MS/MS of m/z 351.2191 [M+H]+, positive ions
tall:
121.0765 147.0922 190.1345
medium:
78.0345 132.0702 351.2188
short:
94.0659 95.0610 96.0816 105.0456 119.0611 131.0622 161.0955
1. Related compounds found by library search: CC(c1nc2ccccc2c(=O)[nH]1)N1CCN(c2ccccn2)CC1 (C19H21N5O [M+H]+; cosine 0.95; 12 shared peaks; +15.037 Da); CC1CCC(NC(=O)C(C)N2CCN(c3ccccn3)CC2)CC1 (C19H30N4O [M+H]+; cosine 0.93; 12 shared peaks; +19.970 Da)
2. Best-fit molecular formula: C21H26N4O
3. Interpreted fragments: 190.1345 C11H16N3+, 147.0922 C9H11N2+, 121.0765 C7H9N2+
4. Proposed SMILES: N1(C(C)C(=O)N2CCCc3ccccc32)CCN(c2ccccn2)CC1
5. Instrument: Bruker timsTOF Pro 2
6. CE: 20/40/60 eV combined
7. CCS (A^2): 187.8
